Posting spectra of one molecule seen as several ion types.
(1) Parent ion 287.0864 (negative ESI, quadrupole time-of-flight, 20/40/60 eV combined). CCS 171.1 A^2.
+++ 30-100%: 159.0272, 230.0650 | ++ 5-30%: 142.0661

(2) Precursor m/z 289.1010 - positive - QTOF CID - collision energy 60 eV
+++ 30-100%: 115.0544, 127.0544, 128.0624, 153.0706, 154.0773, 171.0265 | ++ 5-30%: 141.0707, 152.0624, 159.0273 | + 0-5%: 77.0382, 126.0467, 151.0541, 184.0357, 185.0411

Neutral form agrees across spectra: 288.0937 from 287.0864 as [M-H]-; 288.0937 from 289.1010 as [M+H]+.
Q: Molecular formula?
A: C15H16N2O2S
Q: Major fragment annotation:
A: from the [M-H]- precursor, 230.0650 C13H12NOS-, 159.0272 C10H7S-
Q: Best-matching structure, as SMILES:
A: CNC(=O)NC(=O)C(C)Sc1ccc2ccccc2c1
